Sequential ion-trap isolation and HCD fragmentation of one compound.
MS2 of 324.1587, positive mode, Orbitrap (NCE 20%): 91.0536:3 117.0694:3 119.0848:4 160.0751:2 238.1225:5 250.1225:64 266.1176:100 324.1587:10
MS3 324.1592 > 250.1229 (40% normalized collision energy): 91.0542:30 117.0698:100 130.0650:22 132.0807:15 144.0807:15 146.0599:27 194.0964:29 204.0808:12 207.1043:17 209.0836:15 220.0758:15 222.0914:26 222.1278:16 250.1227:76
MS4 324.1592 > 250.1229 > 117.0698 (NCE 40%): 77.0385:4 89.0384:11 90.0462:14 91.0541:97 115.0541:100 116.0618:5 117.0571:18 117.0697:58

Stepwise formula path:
C20H22NO3+ -(C3H6O2)-> C17H16NO+ -(C8H7NO)-> C9H9+
adduct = [M+H]+
formula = C20H21NO3
smiles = O=C(Nc1cccc(C2OCCCO2)c1)C1(c2ccccc2)CC1
